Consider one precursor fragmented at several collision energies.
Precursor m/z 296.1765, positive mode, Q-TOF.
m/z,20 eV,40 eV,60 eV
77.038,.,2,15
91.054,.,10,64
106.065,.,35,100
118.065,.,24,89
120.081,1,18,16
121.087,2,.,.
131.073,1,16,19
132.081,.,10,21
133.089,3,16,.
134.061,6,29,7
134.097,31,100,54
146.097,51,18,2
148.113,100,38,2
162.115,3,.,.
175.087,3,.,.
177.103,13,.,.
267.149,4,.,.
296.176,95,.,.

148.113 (C10H14N+) is most intense at low collision energy but is overtaken by 106.065 (C7H8N+) at high collision energy.
- Which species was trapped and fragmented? [M+H]+
- Identify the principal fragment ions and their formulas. 177.103 C10H13N2O+; 148.113 C10H14N+; 146.097 C10H12N+; 134.097 C9H12N+; 134.061 C8H8NO+; 133.089 C9H11N+; 132.081 C9H10N+; 131.073 C9H9N+
- MolecularFormula: C18H21N3O
- Structure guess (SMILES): C1CN(C)c2ccccc2CN1Cc1ccc(C(N)=O)cc1
